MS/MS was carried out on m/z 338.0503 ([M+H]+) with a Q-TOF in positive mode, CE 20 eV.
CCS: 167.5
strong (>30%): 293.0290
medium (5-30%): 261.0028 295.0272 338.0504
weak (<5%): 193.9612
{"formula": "C14H16BrN3O2", "smiles": "C1C(OC)CN(Cc2cc(C#N)ccc2Br)C1C(N)=O", "name": "(2S,4S)-1-[(2-bromo-5-cyanophenyl)methyl]-4-methoxypyrrolidine-2-carboxamide"}
